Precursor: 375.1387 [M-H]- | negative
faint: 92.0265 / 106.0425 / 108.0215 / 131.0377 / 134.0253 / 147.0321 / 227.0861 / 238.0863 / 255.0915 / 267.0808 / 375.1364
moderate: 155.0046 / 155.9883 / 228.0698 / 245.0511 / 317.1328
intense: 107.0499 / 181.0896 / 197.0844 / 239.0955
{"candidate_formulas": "C19H24N2O4S (+0.8 ppm), C16H25FN2O5S (-2.2 ppm), C17H27ClFN2O2P (-6.1 ppm), C15H17F5N6 (+6.6 ppm); 107 CHNOPSFCl formulas within 10 ppm", "formula": "C19H24N2O4S", "rdbe": "9", "smiles": "Cc1cccc(OCC(=O)Nc2ccc(S(=O)(=O)N(C)C(C)C)cc2)c1", "name": "N-{4-[methyl(propan-2-yl)sulfamoyl]phenyl}-2-(3-methylphenoxy)acetamide", "instrument": "Bruker timsTOF Pro 2", "collision_energy": "40 eV", "ccs": "208.2"}
